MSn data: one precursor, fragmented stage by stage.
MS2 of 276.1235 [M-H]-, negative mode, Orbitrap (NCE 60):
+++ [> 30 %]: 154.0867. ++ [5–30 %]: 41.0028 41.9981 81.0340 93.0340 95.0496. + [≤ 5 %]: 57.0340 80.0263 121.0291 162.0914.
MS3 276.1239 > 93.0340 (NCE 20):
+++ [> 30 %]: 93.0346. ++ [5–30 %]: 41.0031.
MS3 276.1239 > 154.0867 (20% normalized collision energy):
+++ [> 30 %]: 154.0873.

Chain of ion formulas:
C15H18NO4- -(C9H13NO3)-> C6H5O-
C15H18NO4- -(C7H6O2)-> C8H12NO2-
1. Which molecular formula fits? C15H19NO4
2. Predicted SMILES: Cc1ccc(CC(=O)N2CCC3(CC2)CC3C(=O)O)o1
